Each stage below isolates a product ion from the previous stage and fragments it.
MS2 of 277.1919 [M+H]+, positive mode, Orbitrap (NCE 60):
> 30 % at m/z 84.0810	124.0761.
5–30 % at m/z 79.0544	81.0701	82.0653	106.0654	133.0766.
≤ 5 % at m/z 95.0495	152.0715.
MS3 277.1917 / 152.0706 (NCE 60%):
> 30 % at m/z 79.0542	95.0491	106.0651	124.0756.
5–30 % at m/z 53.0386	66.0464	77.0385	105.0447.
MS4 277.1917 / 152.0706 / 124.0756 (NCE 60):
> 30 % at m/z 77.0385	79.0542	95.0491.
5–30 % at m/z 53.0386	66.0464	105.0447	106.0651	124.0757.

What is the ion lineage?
C16H25N2O2+, minus C8H15N gives C8H10NO2+, minus CO gives C7H10NO+
Q: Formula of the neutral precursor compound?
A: C16H24N2O2
Q: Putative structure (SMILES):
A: O=C(NC1CCCCC1OCC)c1ncc(C)cc1C
